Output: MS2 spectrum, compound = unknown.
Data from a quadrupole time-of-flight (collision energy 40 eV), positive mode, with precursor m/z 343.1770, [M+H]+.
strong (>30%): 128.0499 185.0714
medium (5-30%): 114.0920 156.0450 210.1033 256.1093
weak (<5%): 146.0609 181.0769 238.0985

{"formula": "C18H22N4O3", "smiles": "O=C(CNC(=O)c1nccc2ccccc12)NCCN1CCOCC1"}
